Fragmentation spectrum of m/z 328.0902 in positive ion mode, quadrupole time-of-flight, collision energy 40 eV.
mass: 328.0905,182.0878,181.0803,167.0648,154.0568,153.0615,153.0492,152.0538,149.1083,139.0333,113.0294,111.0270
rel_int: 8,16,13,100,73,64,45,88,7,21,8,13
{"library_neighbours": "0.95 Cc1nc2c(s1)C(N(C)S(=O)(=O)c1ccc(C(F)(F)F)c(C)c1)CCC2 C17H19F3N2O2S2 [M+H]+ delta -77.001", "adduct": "[M+H]+", "formula": "C12H17N5O2S2", "fragments": "182.0878 C9H14N2S+, 167.0648 C8H11N2S+, 154.0568 C7H10N2S+, 153.0615 C8H11NS+, 153.0492 C7H9N2S+, 152.0538 C8H10NS+, 139.0333 C6H7N2S+, 111.0270 C6H7S+", "smiles": "c12nc(C)sc1C(N(C)S(=O)(=O)c1cnn(C)n1)CCC2"}
